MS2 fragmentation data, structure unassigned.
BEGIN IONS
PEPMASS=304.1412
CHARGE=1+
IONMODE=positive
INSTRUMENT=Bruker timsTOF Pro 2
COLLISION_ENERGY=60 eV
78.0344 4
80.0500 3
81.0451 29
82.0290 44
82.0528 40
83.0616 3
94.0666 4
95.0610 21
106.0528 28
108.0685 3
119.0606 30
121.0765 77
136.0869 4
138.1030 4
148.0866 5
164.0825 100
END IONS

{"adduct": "[M+H]+", "neutral_mass": "303.1331", "precursor_ion": "C14H18N5O3+", "fragments": "164.0825 C8H10N3O+, 121.0765 C7H9N2+, 119.0606 C7H7N2+, 82.0528 C4H6N2+, 82.0290 C4H4NO+", "formula": "C14H17N5O3", "rdbe": "9", "groups": "amide; imidazole; pyrimidine", "smiles": "Cn1c(=O)ccn(CC(=O)NC2CCc3nccn3C2)c1=O"}
